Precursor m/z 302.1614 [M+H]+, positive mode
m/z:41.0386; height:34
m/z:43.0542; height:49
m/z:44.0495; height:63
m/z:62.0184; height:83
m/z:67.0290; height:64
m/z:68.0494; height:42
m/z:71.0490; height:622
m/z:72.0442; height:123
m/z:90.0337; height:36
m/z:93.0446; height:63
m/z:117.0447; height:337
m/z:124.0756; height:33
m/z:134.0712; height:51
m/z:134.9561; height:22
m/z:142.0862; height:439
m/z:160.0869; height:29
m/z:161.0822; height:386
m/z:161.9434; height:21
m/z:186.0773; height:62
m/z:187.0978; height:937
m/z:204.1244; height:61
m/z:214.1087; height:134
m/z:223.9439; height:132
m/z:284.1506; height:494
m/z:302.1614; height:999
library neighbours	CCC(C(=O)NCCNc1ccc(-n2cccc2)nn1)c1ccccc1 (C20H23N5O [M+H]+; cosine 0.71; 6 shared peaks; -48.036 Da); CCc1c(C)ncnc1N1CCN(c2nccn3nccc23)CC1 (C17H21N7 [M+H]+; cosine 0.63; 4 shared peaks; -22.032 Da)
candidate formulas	C15H19N5O2 (+0.8 ppm), C15H27NOS2 (+2.4 ppm), C9H25Cl2N7 (-2.4 ppm), C12H23ClF3N3 (+2.9 ppm); 10 CHNOPSFCl formulas within 5 ppm
formula	C15H19N5O2
neutral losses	H2O (water) to 284.1506
smiles	O=C(NCCNc1cc(-n2cccc2)ncn1)C1CCCO1
instrument	Orbitrap ID-X, MSn scans merged into one pseudo-MS2
collision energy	merged NCE 20/30/40/60
